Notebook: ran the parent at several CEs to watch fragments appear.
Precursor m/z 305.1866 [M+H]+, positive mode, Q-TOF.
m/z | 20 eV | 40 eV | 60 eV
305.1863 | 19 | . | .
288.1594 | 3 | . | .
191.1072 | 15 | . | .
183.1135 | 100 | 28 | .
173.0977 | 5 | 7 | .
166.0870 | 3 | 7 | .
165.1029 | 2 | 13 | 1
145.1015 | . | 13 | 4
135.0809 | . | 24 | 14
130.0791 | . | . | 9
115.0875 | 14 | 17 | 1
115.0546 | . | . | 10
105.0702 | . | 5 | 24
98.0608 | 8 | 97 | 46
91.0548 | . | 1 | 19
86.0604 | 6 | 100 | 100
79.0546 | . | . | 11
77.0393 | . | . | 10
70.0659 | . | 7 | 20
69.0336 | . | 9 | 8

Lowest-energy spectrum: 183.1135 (C9H15N2O2+) on top. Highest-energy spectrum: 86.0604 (C4H8NO+) on top.
FRAGMENTS	191.1072 C12H15O2+; 183.1135 C9H15N2O2+; 165.1029 C9H13N2O+; 145.1015 C11H13+; 135.0809 C9H11O+; 115.0875 C5H11N2O+; 105.0702 C8H9+; 98.0608 C5H8NO+
FORMULA	C17H24N2O3
SMILES	C(COc1ccc(C)c(C)c1)CC(=O)NC1CCC(=O)NC1
